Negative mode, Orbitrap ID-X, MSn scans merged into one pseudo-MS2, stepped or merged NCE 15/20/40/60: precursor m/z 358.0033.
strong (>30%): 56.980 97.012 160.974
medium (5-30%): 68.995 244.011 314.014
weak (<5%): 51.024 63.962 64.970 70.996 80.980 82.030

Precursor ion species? [M-H]-. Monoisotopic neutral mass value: 359.0109. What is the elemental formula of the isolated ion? C11H11F3NO5S2-. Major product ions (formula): 314.014 C10H11F3NO3S2-; 244.011 C9H10NO3S2-; 160.974 C5H5O2S2-; 97.012 C5H5S-; 68.995 CF3-. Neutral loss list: CO2 (carbon dioxide) to 314.014. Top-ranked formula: C11H12F3NO5S2. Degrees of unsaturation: 5. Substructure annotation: carboxylic acid; alcohol; sulfonamide; pyrrolidine; thiophene; trifluoromethyl. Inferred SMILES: Cc1csc(C(=O)O)c1S(=O)(=O)N1CCC(O)(C(F)(F)F)C1.
